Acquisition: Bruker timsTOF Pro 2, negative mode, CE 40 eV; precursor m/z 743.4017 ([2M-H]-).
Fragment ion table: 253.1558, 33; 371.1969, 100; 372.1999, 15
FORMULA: C21H28N2O4
FRAGMENTS: 371.1969 C21H27N2O4-, 253.1558 C13H21N2O3-
SMILES: O=C(O)CCC1CCCN(C(=O)C2CCCN2C(=O)Cc2ccccc2)C1
